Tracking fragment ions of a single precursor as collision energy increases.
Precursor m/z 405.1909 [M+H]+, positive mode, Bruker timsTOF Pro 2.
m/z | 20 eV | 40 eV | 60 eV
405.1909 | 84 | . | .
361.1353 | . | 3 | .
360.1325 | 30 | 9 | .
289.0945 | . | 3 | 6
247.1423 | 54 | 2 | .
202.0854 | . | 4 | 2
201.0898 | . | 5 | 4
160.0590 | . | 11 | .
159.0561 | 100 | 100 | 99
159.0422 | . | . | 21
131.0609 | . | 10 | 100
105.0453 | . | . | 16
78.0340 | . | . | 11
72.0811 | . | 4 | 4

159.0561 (C9H7N2O+) is most intense at low collision energy but is overtaken by 131.0609 (C8H7N2+) at high collision energy.
FORMULA: C21H23F3N4O
SMILES: c1c(CC(=O)N(CCN(C)C)Cc2ccc(C(F)(F)F)cc2)nc2ccccn12
